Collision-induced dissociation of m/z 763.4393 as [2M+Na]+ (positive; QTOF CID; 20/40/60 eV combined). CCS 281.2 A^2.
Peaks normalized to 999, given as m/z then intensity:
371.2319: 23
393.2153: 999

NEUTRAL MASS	370.2256
FORMULA	C22H30N2O3
FRAGMENTS	393.2153 C22H30N2NaO3+
